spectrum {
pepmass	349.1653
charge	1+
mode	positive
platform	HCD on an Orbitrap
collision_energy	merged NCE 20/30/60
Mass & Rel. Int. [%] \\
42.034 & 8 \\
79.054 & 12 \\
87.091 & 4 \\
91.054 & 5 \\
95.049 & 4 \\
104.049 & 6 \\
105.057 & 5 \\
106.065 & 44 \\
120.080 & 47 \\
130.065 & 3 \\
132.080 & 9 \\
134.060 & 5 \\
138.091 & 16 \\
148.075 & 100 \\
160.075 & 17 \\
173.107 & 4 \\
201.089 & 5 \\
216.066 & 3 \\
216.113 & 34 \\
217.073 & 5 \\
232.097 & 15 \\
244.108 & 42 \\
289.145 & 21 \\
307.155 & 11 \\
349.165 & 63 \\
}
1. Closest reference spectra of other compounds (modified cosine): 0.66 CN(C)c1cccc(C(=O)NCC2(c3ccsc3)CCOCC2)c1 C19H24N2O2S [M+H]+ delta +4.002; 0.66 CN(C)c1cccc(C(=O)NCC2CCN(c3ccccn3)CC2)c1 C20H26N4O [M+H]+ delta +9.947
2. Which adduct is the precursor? [M+H]+
3. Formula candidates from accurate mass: C12H24N6O4S (+0.1 ppm), C16H25FO7 (-1.2 ppm), C20H20N4O2 (-1.7 ppm), C15H28F4S2 (+3.4 ppm), C13H25FN6S2 (+4.0 ppm); 30 CHNOPSFCl formulas within 5 ppm
4. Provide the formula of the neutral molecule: C20H20N4O2
5. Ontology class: Pyrrolidines / Phenylpyrrolidines
6. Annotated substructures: lactam, aniline nitrogen, benzene ring
7. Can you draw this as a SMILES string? CN(C)c1cccc(-c2nc(C3CC(=O)N(c4ccccc4)C3)no2)c1
